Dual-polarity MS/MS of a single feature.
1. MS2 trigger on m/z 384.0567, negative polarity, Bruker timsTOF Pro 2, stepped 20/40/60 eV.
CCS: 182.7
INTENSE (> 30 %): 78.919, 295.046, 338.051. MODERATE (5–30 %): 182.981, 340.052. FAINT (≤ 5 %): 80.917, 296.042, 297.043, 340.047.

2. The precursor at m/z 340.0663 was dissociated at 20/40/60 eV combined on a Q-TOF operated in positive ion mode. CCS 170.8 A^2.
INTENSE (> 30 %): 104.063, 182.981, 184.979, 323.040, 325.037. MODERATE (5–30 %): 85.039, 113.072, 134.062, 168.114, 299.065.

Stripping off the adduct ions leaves 339.0585 from 384.0567 as [M+HCOO]-; 339.0590 from 340.0663 as [M+H]+.
- State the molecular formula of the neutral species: C14H18BrN3O2
- Assign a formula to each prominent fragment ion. from the [M+H]+ precursor, 323.040 C14H16BrN2O2+; 182.981 C8H8Br+; 113.072 C5H9N2O+; 104.063 C8H8+; 85.039 C3H5N2O+
- Give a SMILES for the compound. CC(C(=O)NC1CCN(C(N)=O)C1)c1ccc(Br)cc1
